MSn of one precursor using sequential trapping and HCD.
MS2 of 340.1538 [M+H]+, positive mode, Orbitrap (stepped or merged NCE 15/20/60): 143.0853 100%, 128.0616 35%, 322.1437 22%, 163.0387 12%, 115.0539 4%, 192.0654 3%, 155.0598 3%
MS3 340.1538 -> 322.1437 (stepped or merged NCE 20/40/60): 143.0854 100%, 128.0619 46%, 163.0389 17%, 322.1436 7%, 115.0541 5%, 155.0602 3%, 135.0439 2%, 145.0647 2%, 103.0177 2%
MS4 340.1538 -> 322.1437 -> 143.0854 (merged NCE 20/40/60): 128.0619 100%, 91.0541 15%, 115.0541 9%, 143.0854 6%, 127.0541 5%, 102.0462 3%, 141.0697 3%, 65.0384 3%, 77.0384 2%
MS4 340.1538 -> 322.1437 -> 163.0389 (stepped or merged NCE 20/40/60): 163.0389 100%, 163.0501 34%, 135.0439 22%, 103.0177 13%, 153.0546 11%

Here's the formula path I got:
C20H22NO4+ -(H2O)-> C20H20NO3+ -(C9H9NO3)-> C11H11+
C20H22NO4+ -(H2O)-> C20H20NO3+ -(C11H13N)-> C9H7O3+
1. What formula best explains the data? C20H21NO4
2. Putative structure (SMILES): N(CC1(O)CCc2ccccc2C1)C(=O)c1ccc(C(=O)OC)cc1
